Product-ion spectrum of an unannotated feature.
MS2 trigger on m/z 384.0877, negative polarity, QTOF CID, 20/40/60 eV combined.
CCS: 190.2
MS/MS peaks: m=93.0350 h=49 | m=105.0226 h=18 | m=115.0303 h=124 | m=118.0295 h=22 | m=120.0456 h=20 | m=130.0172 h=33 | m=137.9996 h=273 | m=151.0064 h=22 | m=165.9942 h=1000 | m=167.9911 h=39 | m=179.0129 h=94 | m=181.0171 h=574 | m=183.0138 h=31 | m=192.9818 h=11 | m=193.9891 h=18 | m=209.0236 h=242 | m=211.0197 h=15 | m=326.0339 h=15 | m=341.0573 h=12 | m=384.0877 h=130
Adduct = [M-H]-
Formula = C18H16ClN5O3
Groups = amide, methoxy, benzene ring, aryl chloride
Smiles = COc1cc(-n2cnnn2)c(Cl)cc1C(=O)NC1CCOc2ccccc21
